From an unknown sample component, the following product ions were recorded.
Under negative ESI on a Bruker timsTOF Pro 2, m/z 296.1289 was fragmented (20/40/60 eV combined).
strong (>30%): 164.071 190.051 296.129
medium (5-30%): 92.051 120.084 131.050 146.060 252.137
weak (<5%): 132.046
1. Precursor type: [M-H]-
2. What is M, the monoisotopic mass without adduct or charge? 297.1365
3. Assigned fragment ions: 190.051 C10H8NO3-; 164.071 C9H10NO2-; 131.050 C9H7O-; 120.084 C8H10N-; 92.051 C6H6N-
4. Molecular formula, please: C18H19NO3
5. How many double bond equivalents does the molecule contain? 10
6. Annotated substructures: carboxylic acid; amide; benzene ring
7. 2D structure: c1cc(CCC(=O)O)ccc1NC(=O)Cc1ccc(C)cc1
